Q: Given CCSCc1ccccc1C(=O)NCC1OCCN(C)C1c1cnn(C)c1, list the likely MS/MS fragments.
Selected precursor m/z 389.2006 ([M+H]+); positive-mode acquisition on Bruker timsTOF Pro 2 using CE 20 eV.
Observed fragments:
**big peaks (>30%)** 389.2012 [C20H29N4O2S+]	194.1294 [C10H16N3O+]	179.0532 [C10H11OS+]	112.0761 [C6H10NO+]
**mid-size peaks (5-30%)** 182.1296 [C9H16N3O+]	181.0501	151.0217 [C8H7OS+]
**small peaks (<5%)** 332.1432 [C17H22N3O2S+]	307.1475 [C16H23N2O2S+]	137.0713 [C7H9N2O+]
Collision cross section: 191.7
